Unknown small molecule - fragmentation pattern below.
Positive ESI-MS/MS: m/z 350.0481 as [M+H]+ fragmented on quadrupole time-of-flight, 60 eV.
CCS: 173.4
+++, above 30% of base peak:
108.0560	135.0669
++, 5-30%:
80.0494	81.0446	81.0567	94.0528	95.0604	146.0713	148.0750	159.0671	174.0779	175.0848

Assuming [M+H]+, subtracting the adduct gives 350.0481 - 1.0073 = 349.0408 Da for the neutral.
Filtering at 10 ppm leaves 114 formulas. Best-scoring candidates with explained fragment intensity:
C11H15N3O6S2 +1.7 ppm, 100%
C12H11N7O2S2 -2.1 ppm, 100%
C14H12ClN5O2S +2.3 ppm, 100%
Candidates C14H12ClN5O2S and C11H15N3O6S2 explain the spectrum equally; C14H12ClN5O2S is correct (+2.3 ppm, RDBE 11).
Product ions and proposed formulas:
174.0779 C8H8N5+, loss of C6H5ClO2S
159.0671 C8H7N4+, loss of C6H6ClNO2S
95.0604 C5H7N2+, loss of C9H6ClN3O2S
94.0528 C5H6N2+, loss of C9H7ClN3O2S
81.0446 C4H5N2+, loss of C10H8ClN3O2S
Product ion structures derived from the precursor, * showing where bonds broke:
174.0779 *Nc1ccnn1-c1ccc(C)nn1
159.0671 *c1ccnn1-c1ccc(C)nn1
95.0604 *c1ccc(C)nn1
94.0528 *c1ccc(C)nn1
Annotation: Cc1ccc(-n2nccc2NS(=O)(=O)c2cccc(Cl)c2)nn1, C14H12ClN5O2S
